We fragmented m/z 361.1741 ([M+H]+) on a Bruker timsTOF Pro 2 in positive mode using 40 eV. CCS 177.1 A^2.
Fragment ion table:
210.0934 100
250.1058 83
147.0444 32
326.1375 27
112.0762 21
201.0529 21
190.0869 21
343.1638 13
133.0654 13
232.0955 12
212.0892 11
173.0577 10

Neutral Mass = 360.1661
Fragments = 326.1375 C17H19F3NO2+; 250.1058 C11H15F3NO2+; 147.0444 C9H7O2+
Formula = C17H23F3N2O3
Rdbe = 6
Groups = amide, alcohol, primary amine, benzene ring, trifluoromethyl
Smiles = CN(CC(O)COc1ccccc1C(F)(F)F)C(=O)C1CCCC1N
Name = 2-amino-N-{2-hydroxy-3-[2-(trifluoromethyl)phenoxy]propyl}-N-methylcyclopentane-1-carboxamide
